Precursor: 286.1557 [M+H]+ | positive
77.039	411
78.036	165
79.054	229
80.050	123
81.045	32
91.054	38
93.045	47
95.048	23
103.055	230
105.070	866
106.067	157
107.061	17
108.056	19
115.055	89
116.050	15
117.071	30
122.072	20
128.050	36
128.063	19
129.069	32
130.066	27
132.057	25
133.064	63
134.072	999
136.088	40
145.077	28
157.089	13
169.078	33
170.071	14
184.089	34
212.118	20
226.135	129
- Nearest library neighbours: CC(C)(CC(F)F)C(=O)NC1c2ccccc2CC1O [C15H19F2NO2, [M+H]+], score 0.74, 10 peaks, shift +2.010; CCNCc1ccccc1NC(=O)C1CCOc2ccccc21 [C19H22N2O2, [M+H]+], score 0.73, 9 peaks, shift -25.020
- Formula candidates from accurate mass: C13H20FN3O3 (-1.6 ppm), C16H19N3O2 (+2.4 ppm), C12H25ClFNO3 (-8.0 ppm), C13H23N3O2S (-9.4 ppm); 20 CHNOPSFCl formulas within 10 ppm
- Formula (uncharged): C16H19N3O2
- Major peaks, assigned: 134.072 C7H8N3+; 105.070 C8H9+; 103.055 C8H7+; 79.054 C6H7+; 77.039 C6H5+
- Please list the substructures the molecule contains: ester; methoxy; benzene ring
- Canonical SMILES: COC(=O)C1CCn2c(Cc3ccccc3C)nnc2C1
- Chemical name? methyl 3-[(2-methylphenyl)methyl]-5H,6H,7H,8H-[1,2,4]triazolo[4,3-a]pyridine-7-carboxylate
- MS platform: Bruker timsTOF Pro 2
- Which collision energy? 60 eV
- CCS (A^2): 166.1
